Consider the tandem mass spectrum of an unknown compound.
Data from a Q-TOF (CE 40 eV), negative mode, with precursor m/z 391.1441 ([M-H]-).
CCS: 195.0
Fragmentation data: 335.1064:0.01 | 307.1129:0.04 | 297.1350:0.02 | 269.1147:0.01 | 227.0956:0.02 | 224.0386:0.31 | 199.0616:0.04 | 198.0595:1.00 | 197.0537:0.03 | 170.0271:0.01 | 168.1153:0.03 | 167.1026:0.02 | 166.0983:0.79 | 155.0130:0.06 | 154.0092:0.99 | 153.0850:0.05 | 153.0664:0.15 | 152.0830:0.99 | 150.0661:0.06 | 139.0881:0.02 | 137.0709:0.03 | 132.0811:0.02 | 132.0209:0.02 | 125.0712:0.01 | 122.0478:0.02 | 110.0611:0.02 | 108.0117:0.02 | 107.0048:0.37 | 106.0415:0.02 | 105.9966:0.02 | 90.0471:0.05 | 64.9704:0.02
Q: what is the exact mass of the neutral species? 392.1518. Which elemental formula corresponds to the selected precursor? C18H23N4O4S-. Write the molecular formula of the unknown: C18H24N4O4S. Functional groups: amide, sulfonamide, benzene ring, piperidine. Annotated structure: CCNS(=O)(=O)c1ccc(CC(=O)N2CCCC(c3nc(C)no3)C2)cc1.
